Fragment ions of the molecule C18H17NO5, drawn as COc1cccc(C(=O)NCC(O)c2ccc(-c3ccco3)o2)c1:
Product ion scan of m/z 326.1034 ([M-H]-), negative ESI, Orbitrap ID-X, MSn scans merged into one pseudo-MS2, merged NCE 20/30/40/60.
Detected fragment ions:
41.9983 ... 17
79.0186 ... 10
84.0090 ... 37
92.0268 ... 29
148.0403 ... 10
164.0717 ... 31
165.0558 ... 7
192.0662 ... 100
